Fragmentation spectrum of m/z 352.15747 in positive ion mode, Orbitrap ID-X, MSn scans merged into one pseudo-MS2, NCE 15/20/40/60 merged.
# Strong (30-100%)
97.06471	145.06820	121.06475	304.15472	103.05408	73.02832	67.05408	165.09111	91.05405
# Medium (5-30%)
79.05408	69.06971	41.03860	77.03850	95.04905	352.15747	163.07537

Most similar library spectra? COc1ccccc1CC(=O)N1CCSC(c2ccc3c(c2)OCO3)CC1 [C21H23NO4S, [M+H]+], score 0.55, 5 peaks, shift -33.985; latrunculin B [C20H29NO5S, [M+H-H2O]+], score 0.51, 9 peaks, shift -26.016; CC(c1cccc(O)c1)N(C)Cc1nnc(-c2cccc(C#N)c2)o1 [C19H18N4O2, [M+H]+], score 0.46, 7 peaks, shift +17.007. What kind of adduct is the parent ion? [M+H]+. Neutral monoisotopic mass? 351.1504. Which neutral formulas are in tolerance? C10H21N7O7 (-0.1 ppm), C18H25NO4S (-0.7 ppm), C13H26ClN5O2S (+1.8 ppm), C8H21ClF3N9O (-2.2 ppm); 27 CHNOPSFCl formulas within 5 ppm. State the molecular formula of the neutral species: C18H25NO4S. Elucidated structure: CSC1(CNC(=O)C2OCCOC2c2ccccc2)CCOCC1. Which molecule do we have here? rac-(2R,3R)-N-{[4-(methylsulfanyl)oxan-4-yl]methyl}-3-phenyl-1,4-dioxane-2-carboxamide.
